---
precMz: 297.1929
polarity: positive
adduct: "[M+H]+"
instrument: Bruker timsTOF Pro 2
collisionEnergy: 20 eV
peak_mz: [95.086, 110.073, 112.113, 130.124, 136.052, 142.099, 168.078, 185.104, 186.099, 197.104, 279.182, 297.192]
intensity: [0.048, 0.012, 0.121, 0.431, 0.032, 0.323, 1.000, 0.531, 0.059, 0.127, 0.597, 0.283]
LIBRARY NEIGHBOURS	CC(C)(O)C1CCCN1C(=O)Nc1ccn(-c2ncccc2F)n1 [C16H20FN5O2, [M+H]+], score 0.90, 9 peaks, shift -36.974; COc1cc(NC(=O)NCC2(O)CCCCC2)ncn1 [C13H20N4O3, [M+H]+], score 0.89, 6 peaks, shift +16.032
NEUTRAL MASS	296.1848
FORMULA	C14H24N4O3
FRAGMENTS	279.182 C14H23N4O2+; 185.104 C7H13N4O2+; 168.078 C7H10N3O2+; 142.099 C6H12N3O+; 130.124 C7H16NO+
NEUTRAL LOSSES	H2O (water) to 279.182
SMILES	COCCn1ccc(NC(=O)NCC2CCCCC2O)n1
